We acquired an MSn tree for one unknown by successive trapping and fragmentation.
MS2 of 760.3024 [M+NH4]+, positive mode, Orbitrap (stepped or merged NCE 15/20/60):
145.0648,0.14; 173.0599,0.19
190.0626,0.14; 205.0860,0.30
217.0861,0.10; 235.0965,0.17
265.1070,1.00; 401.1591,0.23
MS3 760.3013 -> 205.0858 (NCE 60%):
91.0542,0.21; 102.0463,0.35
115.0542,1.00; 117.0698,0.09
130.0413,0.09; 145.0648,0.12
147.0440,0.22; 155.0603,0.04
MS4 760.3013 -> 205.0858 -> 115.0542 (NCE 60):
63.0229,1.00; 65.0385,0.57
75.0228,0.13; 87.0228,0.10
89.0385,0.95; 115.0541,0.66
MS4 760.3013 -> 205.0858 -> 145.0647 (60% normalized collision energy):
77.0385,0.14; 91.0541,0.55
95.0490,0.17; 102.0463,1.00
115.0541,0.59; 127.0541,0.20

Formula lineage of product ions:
C34H50NO18+ -(C22H37NO15)-> C12H13O3+ -(C3H6O3)-> C9H7+
C34H50NO18+ -(C22H37NO15)-> C12H13O3+ -(C2H4O2)-> C10H9O+
1. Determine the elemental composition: C34H46O18
2. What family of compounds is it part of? Lignans, neolignans and related compounds > Lignan glycosides
3. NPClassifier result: Shikimates and Phenylpropanoids / Lignans / Furofuranoid lignans
4. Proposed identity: Liriodendrin
5. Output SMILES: COc1cc(C2OCC3C(c4cc(OC)c(OC5OC(CO)C(O)C(O)C5O)c(OC)c4)OCC23)cc(OC)c1OC1OC(CO)C(O)C(O)C1O
